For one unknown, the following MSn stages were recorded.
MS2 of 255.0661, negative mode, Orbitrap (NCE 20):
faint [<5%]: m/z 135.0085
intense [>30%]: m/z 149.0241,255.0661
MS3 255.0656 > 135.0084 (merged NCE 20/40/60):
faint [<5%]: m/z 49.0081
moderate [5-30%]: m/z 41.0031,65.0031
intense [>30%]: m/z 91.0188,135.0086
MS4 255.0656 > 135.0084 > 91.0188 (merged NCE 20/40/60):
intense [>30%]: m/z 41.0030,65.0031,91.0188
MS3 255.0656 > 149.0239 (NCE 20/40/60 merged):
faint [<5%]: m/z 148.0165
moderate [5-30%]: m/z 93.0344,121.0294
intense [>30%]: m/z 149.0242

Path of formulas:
C15H11O4- -(C8H8O)-> C7H3O3- -(CO2)-> C6H3O-
C15H11O4- -(C7H6O)-> C8H5O3-
1. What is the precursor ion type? [M-H]-
2. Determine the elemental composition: C15H12O4
3. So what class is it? Isoflavans
4. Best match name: s-dihydrodaidzein
5. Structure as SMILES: O=C1c2ccc(O)cc2OCC1c1ccc(O)cc1
